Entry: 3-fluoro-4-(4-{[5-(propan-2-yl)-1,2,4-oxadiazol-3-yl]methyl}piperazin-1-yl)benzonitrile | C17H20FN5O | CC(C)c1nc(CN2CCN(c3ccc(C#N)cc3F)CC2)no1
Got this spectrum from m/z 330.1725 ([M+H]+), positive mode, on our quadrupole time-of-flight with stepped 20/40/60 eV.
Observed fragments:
over 30%: 218.1097 [C12H13FN3+]
5 to 30%: 70.0661 [C4H8N+],147.0360 [C8H4FN2+],175.0673 [C10H8FN2+],202.0784 [C11H9FN3+],203.0859,330.1730 [C17H21FN5O+]
up to 5%: 120.0250 [C7H3FN+],188.0629 [C10H7FN3+]
